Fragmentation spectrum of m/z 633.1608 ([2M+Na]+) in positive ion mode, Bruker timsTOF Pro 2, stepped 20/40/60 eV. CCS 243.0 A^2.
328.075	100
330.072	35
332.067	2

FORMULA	C13H20ClNO3S
RDBE	4
